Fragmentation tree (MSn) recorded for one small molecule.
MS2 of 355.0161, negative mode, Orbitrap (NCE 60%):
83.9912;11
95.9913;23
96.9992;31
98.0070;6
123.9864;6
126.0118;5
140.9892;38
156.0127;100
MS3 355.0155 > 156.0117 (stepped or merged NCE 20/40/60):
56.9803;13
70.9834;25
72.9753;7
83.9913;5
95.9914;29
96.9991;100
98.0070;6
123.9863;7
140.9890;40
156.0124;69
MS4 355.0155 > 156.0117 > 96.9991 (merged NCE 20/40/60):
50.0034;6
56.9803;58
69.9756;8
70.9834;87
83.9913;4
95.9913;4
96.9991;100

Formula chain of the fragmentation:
C14H12ClN2O5S- -(C8H6ClNO3)-> C6H6NO2S- -(C2H3O2)-> C4H3NS-
1. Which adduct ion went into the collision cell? [M+HCOO]-
2. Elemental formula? C13H11ClN2O3S
3. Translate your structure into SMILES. COC(=O)c1sccc1NC(=O)Nc1ccc(Cl)cc1
